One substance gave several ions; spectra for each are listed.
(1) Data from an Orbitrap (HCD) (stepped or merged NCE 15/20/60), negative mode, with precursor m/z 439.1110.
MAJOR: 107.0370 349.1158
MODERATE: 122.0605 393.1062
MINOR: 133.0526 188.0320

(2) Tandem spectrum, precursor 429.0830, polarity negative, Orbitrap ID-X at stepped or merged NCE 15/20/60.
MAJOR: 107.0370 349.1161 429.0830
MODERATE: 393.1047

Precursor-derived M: 394.1128 from 439.1110 as [M+HCOO]-; 394.1136 from 429.0830 as [M+Cl]-.
Q: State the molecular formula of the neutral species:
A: C19H17F3N2O4
Q: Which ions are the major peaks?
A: from the [M+Cl]- precursor, 349.1161 C18H16F3N2O2-
Q: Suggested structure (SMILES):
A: C1(=O)OC(CNC(=O)c2cccc(C(F)(F)F)c2)CN1c1ccc(OC)cc1
